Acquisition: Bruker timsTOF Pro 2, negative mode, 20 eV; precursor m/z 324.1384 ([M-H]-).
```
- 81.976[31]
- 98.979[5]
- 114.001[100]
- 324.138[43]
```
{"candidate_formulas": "C15H23N3O3S (-1.0 ppm), C12H21F2N3O5 (+2.3 ppm), C14H28ClNO3S (-6.7 ppm), C11H22F2N5O2P (-6.9 ppm); 39 CHNOPSFCl formulas within 10 ppm", "formula": "C15H23N3O3S", "fragments": "114.001 C4H4NOS-; 98.979 C3HNOS-; 81.976 C3NS-", "groups": "amide; methoxy; tertiary amine; morpholine", "smiles": "COc1cc(C(=O)NC2CC(N3CCOCC3)C2(C)C)sn1"}
